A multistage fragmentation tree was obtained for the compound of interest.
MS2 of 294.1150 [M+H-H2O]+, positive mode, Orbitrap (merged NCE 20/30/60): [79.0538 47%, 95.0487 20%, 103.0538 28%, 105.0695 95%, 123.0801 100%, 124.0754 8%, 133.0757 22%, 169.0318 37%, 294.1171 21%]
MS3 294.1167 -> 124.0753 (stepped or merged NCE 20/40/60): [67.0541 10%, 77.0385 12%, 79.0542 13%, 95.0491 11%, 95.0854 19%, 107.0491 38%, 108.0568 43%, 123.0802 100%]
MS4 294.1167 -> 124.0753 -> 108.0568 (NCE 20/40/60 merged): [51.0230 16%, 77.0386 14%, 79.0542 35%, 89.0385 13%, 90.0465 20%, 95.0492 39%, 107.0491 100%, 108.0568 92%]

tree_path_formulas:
C15H20NO3S+ -(C8H10O2S)-> C7H10NO+ -(H2N)-> C7H8O+
Q: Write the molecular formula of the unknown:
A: C15H21NO4S
Q: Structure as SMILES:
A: Cc1ccc(C)c(S(=O)(=O)N2CCCC2CCC(=O)O)c1
